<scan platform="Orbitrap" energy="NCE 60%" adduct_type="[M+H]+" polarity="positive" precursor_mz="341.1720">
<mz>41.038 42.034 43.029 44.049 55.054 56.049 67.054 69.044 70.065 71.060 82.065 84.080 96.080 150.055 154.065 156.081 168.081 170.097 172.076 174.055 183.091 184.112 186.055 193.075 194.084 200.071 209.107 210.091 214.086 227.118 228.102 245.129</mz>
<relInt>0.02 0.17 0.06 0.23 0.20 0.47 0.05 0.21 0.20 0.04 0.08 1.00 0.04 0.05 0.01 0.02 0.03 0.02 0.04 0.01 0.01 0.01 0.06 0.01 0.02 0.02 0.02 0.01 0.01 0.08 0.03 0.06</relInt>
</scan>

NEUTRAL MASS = 340.1648
CANDIDATE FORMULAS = C17H20N6O2 (-0.1 ppm), C19H23F3O2 (-0.9 ppm), C14H24ClF3N4 (+1.7 ppm), C15H30FO3PS (+2.9 ppm), C12H20F4N6O (+3.7 ppm); 24 CHNOPSFCl formulas within 5 ppm
FORMULA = C17H20N6O2
SMILES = Cn1nnc(CN2CCC(c3c[nH]c4ccc(C(=O)O)cc34)CC2)n1
